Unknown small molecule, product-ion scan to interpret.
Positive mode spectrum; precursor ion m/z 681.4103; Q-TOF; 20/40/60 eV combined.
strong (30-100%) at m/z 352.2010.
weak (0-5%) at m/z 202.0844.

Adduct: [2M+Na]+
Formula: C19H27N3O2
Smiles: CCN(C)c1ccccc1NC(=O)C1CCCN(C(=O)C2CC2)C1
Name: 1-cyclopropanecarbonyl-N-{2-[ethyl(methyl)amino]phenyl}piperidine-3-carboxamide
